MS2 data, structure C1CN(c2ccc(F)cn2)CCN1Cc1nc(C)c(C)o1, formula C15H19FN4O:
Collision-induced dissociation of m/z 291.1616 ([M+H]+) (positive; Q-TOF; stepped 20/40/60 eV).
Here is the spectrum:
194.1096:999[C10H13FN3+] 110.0609:685[C6H8NO+] 139.0674:571[C7H8FN2+] 291.1619:570[C15H20FN4O+] 165.0831:532[C9H10FN2+] 96.0250:242[C5H3FN+] 182.1093:202[C9H13FN3+] 137.0518:120[C7H6FN2+]
Ion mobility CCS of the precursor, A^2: 168.8
